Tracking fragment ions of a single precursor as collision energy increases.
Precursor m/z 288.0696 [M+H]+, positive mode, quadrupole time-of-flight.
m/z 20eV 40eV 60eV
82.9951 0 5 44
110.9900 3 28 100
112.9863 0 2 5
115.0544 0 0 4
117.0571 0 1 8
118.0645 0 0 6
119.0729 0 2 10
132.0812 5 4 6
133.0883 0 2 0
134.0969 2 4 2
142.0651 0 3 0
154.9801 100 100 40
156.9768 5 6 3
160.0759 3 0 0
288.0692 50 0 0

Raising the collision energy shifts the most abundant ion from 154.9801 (C6H3O3S+) to 110.9900 (C5H3OS+).
1. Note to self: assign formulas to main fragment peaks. 154.9801 C6H3O3S+, 110.9900 C5H3OS+, 82.9951 C4H3S+
2. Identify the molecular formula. C15H13NO3S
3. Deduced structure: s1c(C(=O)O)ccc1C(=O)N1CCc2cccc(C)c21
4. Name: 5-(7-methyl-2,3-dihydro-1H-indole-1-carbonyl)thiophene-2-carboxylic acid
